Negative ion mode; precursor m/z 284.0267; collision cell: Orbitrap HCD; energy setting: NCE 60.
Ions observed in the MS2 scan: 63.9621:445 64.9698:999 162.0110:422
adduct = [M-H]-
neutral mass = 285.0339
candidate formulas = C11H12ClN3O2S (+0.4 ppm), C9H6ClF2N7 (-0.5 ppm), C8H13ClFN3O3S (-3.7 ppm); 20 CHNOPSFCl formulas within 5 ppm
formula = C11H12ClN3O2S
precursor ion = C11H11ClN3O2S-
class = Isoquinolines and derivatives
groups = primary amine, sulfonamide, benzene ring, pyridine, aryl chloride
smiles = NCCNS(=O)(=O)c1ccc(Cl)c2ccncc12
